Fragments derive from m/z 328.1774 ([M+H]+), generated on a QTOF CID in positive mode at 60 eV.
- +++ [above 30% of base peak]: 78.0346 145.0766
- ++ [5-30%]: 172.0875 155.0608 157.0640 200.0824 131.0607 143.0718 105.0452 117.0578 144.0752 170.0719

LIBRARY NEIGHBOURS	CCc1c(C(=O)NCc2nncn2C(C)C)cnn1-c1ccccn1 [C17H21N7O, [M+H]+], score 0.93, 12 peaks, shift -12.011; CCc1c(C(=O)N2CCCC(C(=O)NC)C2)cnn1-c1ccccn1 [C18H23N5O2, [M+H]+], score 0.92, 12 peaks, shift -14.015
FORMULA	C17H21N5O2
FRAGMENTS	200.0824 C11H10N3O+; 172.0875 C10H10N3+; 155.0608 C10H7N2+; 105.0452 C6H5N2+; 78.0346 C5H4N+
GROUPS	amide, pyridine, piperidine, pyrazole
SMILES	CCc1c(C(=O)N2CCCC(C(N)=O)C2)cnn1-c1ccccn1
